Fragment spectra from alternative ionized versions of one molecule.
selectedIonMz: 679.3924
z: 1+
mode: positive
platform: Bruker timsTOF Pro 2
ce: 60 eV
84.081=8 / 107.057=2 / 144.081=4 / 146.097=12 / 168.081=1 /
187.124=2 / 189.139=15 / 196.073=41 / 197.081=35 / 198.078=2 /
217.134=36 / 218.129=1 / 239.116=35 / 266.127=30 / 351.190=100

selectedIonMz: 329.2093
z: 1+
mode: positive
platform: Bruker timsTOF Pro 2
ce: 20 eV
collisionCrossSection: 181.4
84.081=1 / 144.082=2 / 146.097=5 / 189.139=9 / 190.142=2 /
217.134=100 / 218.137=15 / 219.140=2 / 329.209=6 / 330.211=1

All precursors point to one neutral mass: 328.2016 from 679.3924 as [2M+Na]+, 328.2020 from 329.2093 as [M+H]+.
- Provide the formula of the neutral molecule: C17H24N6O
- Fragmentation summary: from the [M+H]+ precursor, 217.134 C13H17N2O+, 189.139 C12H17N2+, 146.097 C10H12N+
- Suggested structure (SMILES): CCCn1nnnc1CN(C)C1CCCN(c2ccccc2)C1=O
- Assigned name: 3-{methyl[(1-propyl-1H-1,2,3,4-tetrazol-5-yl)methyl]amino}-1-phenylpiperidin-2-one
